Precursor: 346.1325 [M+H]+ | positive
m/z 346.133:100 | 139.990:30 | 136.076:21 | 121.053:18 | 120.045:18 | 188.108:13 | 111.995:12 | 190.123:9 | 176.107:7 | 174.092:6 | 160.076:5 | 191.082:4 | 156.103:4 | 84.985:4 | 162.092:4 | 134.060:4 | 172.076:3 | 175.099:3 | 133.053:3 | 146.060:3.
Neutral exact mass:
345.1244
What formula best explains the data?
C18H20ClN3O2
Exercise: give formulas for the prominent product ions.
188.108 C12H14NO+, 139.990 C6H3ClNO+, 136.076 C8H10NO+, 120.045 C7H6NO+, 111.995 C5H3ClN+
Top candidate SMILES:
COc1ccccc1N1CCC(CNC(=O)c2ccncc2Cl)C1
What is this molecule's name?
3-chloro-N-{[1-(2-methoxyphenyl)pyrrolidin-3-yl]methyl}pyridine-4-carboxamide
Which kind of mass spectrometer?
Bruker timsTOF Pro 2
Collision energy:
20/40/60 eV combined
CCS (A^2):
182.0
